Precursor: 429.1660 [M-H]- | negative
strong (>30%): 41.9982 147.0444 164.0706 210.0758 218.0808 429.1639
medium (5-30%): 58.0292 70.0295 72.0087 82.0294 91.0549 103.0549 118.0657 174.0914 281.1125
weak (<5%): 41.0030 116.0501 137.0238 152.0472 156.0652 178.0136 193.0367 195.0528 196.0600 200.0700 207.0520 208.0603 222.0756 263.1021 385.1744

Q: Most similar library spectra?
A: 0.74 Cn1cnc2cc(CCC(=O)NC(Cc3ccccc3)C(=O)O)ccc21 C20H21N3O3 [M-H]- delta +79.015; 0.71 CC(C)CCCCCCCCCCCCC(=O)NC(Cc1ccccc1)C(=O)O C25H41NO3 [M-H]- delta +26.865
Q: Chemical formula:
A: C22H26N2O7
Q: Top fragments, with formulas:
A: 218.0808 C12H12NO3-, 210.0758 C10H12NO4-, 174.0914 C11H12NO-, 164.0706 C9H10NO2-, 147.0444 C9H7O2-, 91.0549 C7H7-, 72.0087 C2H2NO2-, 41.9982 CNO-
Q: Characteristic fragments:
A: 41.9982 = cyanate
Q: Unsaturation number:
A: 11
Q: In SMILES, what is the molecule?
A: COc1cc(C(=O)NCCC(=O)NC(Cc2ccccc2)C(=O)O)cc(OC)c1OC
Q: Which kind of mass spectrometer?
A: Orbitrap ID-X, MSn scans merged into one pseudo-MS2
Q: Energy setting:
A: NCE 20/30/40/60 merged
